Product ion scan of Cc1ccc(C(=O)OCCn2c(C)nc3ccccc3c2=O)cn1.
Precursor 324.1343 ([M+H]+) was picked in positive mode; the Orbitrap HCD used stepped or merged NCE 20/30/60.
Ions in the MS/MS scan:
92.0492 <7>
94.0649 <14>
110.0598 <12>
120.0441 <68>
120.0806 <4>
143.0601 <11>
144.0441 <4>
152.0706 <5>
164.0706 <73>
180.0656 <7>
187.0866 <100>
280.1447 <9>
324.1342 <14>
